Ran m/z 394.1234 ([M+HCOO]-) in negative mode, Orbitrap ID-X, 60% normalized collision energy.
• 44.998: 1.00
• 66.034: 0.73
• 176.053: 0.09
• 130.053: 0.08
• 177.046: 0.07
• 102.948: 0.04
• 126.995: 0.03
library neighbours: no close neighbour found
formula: C20H19N3OS
smiles: Cn1ccc2cc(NC(=O)CC(c3ccsc3)n3cccc3)ccc21
